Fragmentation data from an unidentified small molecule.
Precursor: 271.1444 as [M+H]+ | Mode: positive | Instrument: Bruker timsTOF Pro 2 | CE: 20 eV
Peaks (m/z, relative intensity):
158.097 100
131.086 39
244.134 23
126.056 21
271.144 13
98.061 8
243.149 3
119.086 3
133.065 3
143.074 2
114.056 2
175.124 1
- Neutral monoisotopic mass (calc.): 270.1368
- Elemental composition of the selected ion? C16H19N2O2+
- For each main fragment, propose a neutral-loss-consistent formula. 244.134 C15H18NO2+, 158.097 C11H12N+, 131.086 C10H11+, 126.056 C6H8NO2+, 98.061 C5H8NO+
- Write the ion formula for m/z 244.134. C15H18NO2+
- Neutral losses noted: CHN (hydrogen cyanide) to 244.134
- Formula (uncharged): C16H18N2O2
- What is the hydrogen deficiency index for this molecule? 9
- Which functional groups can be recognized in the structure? imide; nitrile; benzene ring
- Please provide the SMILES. O=C1C(C)CC(=O)N1Cc1ccccc1C(C)(C)C#N
